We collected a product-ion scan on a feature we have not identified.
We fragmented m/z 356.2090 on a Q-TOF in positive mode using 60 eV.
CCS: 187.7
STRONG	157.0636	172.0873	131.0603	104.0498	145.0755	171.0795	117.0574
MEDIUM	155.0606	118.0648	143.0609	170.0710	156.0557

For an [M+H]+ ion, the uncharged species has mass 356.2090 - 1.0073 = 355.2017 Da.
Note: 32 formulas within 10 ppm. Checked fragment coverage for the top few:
C19H25N5O2 +2.5 ppm, 100%
C14H23F2N9 -7.7 ppm, 91%
C24H25N3 -8.8 ppm, 100%
Fragments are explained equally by C19H25N5O2 and C24H25N3; identified formula C19H25N5O2 (+2.5 ppm, RDBE 10).
Given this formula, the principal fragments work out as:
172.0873 C10H10N3+, loss of C9H16N2O2
170.0710 C10H8N3+, loss of C9H18N2O2
156.0557 C9H6N3+, loss of C10H20N2O2
155.0606 C10H7N2+, loss of C9H19N3O2
145.0755 C9H9N2+, loss of C10H17N3O2
143.0609 C9H7N2+, loss of C10H19N3O2
131.0603 C8H7N2+, loss of C11H19N3O2
118.0648 C8H8N+, loss of C11H18N4O2
104.0498 C7H6N+, loss of C12H20N4O2
Bond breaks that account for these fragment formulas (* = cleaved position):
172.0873 *Cc1cn(C)nc1-c1ccncc1
170.0710 *Cc1cn(C)nc1-c1ccncc1
156.0557 *c1cn(C)nc1-c1ccncc1
All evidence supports C19H25N5O2 with the connectivity Cn1cc(CN2CCN(C(=O)C3CCCO3)CC2)c(-c2ccncc2)n1.
